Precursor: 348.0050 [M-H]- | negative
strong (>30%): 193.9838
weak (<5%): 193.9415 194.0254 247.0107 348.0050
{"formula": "C15H12ClN3OS2", "precursor_ion": "C15H11ClN3OS2-", "smiles": "CC(=O)Nc1nc(CSc2ccnc3cc(Cl)ccc23)cs1", "instrument": "Orbitrap ID-X", "collision_energy": "20% (normalized)"}
